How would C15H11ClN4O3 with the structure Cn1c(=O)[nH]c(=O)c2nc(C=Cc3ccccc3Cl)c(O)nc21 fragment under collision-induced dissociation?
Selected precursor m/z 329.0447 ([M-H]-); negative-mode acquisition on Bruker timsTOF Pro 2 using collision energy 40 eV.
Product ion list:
s over 30%: 286.038 329.044 293.069 | m 5 to 30%: 201.022 259.029 243.021 222.066 121.998 177.012 174.012 | w up to 5%: 165.005 123.007 271.015 108.021 167.061 122.001
